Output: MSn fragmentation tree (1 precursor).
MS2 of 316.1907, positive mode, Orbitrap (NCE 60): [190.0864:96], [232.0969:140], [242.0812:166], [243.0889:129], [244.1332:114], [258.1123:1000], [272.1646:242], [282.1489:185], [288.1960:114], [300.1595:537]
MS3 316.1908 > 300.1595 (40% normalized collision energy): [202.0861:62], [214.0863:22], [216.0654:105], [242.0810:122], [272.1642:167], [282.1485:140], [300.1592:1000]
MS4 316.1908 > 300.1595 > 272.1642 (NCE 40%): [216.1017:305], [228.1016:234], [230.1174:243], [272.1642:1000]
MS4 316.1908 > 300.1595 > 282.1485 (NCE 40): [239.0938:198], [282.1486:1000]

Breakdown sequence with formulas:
C19H26NO3+ -(CH4)-> C18H22NO3+ -(CO)-> C17H22NO2+
C19H26NO3+ -(CH4)-> C18H22NO3+ -(H2O)-> C18H20NO2+
What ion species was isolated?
[M+H]+
Formula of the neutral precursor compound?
C19H25NO3
What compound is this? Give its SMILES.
COc1cc2c(cc1OC)C1=CC(=O)C(CC(C)C)CN1CC2
